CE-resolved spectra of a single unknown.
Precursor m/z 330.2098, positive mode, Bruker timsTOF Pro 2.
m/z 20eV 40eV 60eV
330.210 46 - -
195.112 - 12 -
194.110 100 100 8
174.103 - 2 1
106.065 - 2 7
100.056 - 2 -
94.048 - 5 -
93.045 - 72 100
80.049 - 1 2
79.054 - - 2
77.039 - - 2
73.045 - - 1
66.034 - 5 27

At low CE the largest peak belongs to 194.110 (C10H13FN3+); by high CE, 93.045 (C5H5N2+) is largest.
Adduct	[M+H]+
Formula	C18H24FN5
Smiles	Cc1cccnc1CN(C)CC1CC(F)CN1Cc1cncnc1
